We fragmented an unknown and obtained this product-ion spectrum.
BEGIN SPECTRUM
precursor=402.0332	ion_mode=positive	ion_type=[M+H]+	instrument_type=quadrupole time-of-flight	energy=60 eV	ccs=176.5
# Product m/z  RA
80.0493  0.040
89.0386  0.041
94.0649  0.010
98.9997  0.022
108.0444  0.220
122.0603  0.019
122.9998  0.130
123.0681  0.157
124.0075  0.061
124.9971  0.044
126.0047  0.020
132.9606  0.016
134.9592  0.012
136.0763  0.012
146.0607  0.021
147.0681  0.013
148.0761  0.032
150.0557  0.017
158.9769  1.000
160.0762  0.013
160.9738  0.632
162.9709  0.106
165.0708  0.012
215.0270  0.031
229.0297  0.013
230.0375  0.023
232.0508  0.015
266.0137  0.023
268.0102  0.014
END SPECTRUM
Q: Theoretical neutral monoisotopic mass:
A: 401.0255
Q: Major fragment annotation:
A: 158.9769 C7H5Cl2+; 123.0681 C7H9NO+; 122.9998 C7H4Cl+; 108.0444 C6H6NO+; 89.0386 C7H5+
Q: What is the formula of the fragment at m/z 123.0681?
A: C7H9NO+
Q: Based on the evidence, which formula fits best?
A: C17H17Cl2NO4S
Q: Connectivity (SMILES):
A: COc1ccccc1NC(=O)C(C)S(=O)(=O)Cc1ccc(Cl)cc1Cl
Q: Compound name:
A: 2-[(2,4-dichlorophenyl)methanesulfonyl]-N-(2-methoxyphenyl)propanamide
